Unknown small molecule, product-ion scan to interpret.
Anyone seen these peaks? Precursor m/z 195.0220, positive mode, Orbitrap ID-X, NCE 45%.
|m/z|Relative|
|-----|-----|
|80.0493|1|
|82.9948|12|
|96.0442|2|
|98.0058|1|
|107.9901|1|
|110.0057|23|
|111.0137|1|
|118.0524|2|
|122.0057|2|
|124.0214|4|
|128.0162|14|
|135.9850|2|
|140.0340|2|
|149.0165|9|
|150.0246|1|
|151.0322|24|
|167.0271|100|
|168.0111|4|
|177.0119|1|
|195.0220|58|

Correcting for [M+H]+, the parent compound comes out at 195.0220 - 1.0073 = 194.0147 Da.
Formula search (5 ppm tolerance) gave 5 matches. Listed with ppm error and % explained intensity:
C7H8ClFO3 +0.6 ppm, 16%
C8H6N2O2S -1.4 ppm, 99%
C8H3F5 -4.0 ppm, 0%
C8H6N2O2S is favoured by the fragmentation data (-1.4 ppm; RDBE 7).
Formulas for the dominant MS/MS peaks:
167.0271 C7H7N2OS+, loss of carbon monoxide (CO)
151.0322 C7H7N2S+, loss of carbon dioxide (CO2)
149.0165 C7H5N2S+, loss of formic acid (or H2O + CO) (CH2O2)
These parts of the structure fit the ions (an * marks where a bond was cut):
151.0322 *c1cnc2snc(C)c2c1
149.0165 *c1cnc2snc(C)c2c1
Structure: O=C(O)c1cnc2snc(C)c2c1 (C8H6N2O2S).
